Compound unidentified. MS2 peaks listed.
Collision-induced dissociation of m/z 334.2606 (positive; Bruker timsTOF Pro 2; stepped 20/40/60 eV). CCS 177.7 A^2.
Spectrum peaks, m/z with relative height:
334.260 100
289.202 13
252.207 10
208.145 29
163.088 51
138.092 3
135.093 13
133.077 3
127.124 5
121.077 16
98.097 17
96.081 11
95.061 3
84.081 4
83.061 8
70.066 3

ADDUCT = [M+H]+
PRECURSOR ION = C18H32N5O+
FRAGMENTS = 208.145 C11H18N3O+, 163.088 C9H11N2O+, 135.093 C8H11N2+, 121.077 C7H9N2+, 98.097 C6H12N+
FORMULA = C18H31N5O
GROUPS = lactam; secondary amine; tertiary amine; piperidine; imidazole
NAME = (5R,6S)-1-ethyl-6-(1-methyl-1H-imidazol-2-yl)-5-{[(1-methylpiperidin-4-yl)amino]methyl}piperidin-2-one
SMILES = N1(C)CCC(NCC2CCC(=O)N(CC)C2c2nccn2C)CC1
